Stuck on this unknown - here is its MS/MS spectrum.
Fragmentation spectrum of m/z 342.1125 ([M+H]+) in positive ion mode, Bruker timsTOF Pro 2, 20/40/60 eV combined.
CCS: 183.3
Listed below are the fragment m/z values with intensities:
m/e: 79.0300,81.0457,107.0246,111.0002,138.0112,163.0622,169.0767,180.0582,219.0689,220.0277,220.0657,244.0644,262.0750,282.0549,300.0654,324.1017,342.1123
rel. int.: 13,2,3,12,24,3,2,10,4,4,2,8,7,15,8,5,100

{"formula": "C17H16ClN5O", "smiles": "CC(C)c1c(NC(=O)c2cnccn2)cnn1-c1ccc(Cl)cc1", "name": "N-[1-(4-chlorophenyl)-5-(propan-2-yl)-1H-pyrazol-4-yl]pyrazine-2-carboxamide"}
